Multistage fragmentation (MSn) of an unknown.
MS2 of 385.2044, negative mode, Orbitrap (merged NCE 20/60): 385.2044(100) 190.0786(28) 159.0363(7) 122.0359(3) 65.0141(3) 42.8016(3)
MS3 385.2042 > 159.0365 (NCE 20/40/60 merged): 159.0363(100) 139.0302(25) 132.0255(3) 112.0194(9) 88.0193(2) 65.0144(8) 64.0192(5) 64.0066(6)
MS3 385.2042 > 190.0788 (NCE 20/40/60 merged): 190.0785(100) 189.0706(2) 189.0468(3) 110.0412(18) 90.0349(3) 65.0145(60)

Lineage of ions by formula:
C21H26FN4O2- -(C12H22N2O2)-> C9H4FN2-
C21H26FN4O2- -(C11H17NO2)-> C10H9FN3-
Q: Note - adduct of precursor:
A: [M-H]-
Q: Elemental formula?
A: C21H27FN4O2
Q: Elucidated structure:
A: Cc1cc(NC(=O)CNC2CCCC23CCOCC3)n(-c2ccc(F)cc2)n1
